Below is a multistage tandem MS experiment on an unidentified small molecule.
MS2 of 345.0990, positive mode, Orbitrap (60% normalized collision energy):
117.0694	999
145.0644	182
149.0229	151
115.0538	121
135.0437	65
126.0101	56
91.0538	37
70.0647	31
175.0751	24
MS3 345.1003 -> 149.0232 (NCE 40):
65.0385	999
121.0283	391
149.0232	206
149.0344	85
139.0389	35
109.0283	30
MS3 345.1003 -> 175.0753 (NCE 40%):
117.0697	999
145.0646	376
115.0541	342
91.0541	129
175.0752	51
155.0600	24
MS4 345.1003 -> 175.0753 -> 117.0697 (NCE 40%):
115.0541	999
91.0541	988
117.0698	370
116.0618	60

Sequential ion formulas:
C18H18ClN2O3+ -(C7H7ClN2O)-> C11H11O2+ -(C2H2O2)-> C9H9+
1. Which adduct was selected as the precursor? [M+H]+
2. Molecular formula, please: C18H17ClN2O3
3. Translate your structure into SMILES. O=C(Nc1ccccc1Cl)N1CCC(c2ccc3c(c2)OCO3)C1
